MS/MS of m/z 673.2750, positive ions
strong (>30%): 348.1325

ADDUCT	[2M+Na]+
NEUTRAL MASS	325.1426
FORMULA	C18H19N3O3
FRAGMENTS	348.1325 C18H19N3NaO3+
INSTRUMENT	Bruker timsTOF Pro 2
COLLISION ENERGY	20 eV
CCS	255.0
